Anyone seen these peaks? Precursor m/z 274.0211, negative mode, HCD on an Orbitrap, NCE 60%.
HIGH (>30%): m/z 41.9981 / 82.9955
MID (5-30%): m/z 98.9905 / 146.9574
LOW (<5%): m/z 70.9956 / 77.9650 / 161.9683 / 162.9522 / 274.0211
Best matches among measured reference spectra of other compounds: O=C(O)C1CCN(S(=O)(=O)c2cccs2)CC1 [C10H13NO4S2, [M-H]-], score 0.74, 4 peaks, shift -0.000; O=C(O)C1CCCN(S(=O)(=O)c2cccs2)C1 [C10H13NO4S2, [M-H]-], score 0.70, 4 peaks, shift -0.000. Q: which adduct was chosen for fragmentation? [M-H]-. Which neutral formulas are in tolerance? C7H9ClF3N3O3 (-0.3 ppm), C10H13NO4S2 (-0.8 ppm), C9H11FN3O2PS (-3.6 ppm); 20 CHNOPSFCl formulas within 5 ppm. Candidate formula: C10H13NO4S2. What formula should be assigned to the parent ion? C10H12NO4S2-. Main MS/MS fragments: 146.9574 C4H3O2S2-; 82.9955 C4H3S-; 41.9981 CNO-. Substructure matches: amide, sulfonamide, thiophene. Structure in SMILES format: CC1(C(=O)NS(=O)(=O)c2cccs2)CCOC1.
